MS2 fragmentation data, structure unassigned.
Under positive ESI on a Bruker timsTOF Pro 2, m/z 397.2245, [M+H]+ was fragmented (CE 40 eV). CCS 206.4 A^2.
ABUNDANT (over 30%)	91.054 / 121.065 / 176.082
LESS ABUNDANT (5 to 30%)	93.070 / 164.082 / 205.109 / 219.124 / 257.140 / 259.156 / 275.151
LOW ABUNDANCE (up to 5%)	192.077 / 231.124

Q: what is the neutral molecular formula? C22H28N4O3. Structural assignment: c1(OC)ccccc1COC1CCN(Cc2nc(N)c3c(C)c(C)oc3n2)CC1.
